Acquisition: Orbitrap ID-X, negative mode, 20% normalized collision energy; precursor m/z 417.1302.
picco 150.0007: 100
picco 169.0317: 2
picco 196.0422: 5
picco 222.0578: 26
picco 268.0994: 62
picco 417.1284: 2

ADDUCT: [M-H]-
CANDIDATE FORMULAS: C19H28FO5PS (-1.0 ppm), C12H26N4O10S (+1.2 ppm), C21H26N2O3S2 (-2.4 ppm), C10H24Cl2F4N8O (-2.7 ppm); 104 CHNOPSFCl formulas within 5 ppm
FORMULA: C21H26N2O3S2
SMILES: C1(C)(CC)Cc2c(sc(NC(=S)NCc3ccccc3)c2C(=O)OCC)CO1
NAME: ethyl 2-(benzylcarbamothioylamino)-5-ethyl-5-methyl-4,7-dihydrothieno[2,3-c]pyran-3-carboxylate
